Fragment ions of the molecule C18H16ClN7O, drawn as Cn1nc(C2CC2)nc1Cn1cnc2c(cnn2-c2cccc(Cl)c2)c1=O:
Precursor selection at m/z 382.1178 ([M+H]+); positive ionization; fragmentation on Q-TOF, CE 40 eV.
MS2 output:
- intense: 136.0875 [C7H10N3+]
- moderate: 95.0612, 96.0687, 94.0656
- faint: 121.0644, 109.0768, 382.1184 [C18H17ClN7O+]
CCS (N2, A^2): 197.4
